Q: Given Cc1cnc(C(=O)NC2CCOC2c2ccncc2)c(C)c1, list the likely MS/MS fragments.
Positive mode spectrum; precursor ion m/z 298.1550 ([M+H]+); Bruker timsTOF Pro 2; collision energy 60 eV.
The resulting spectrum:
MAJOR: 148.0763 [C9H10NO+],120.0816 [C8H10N+],106.0658 [C7H8N+],79.0425 [C5H5N+],80.0501 [C5H6N+],146.0607 [C9H8NO+]
MODERATE: 133.0532 [C8H7NO+],130.0659 [C9H8N+]
